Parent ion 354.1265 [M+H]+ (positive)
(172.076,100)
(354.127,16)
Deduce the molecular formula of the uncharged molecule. C19H19N3O2S
Give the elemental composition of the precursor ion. C19H20N3O2S+
Note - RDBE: 12
Annotation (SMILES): Cc1oc(-c2ccccc2)nc1CSc1nc(=O)c2c([nH]1)CCCC2
Instrument: Orbitrap ID-X
Energy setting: NCE 15%
